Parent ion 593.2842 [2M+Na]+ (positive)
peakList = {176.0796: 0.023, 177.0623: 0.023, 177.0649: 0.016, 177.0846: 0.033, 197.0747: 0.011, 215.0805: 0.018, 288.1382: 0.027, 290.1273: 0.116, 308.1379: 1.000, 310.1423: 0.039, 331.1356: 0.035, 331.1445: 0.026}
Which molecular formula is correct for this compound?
C16H19N3O2
Identify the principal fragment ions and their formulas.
308.1379 C16H19N3NaO2+; 290.1273 C16H17N3NaO+
Which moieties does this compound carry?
amide, alcohol, benzene ring, pyrazole
Proposed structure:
CC(C)c1cc(C(=O)NC2c3ccccc3CC2O)n[nH]1
MS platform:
Bruker timsTOF Pro 2
Energy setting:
60 eV
Collision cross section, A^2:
254.3
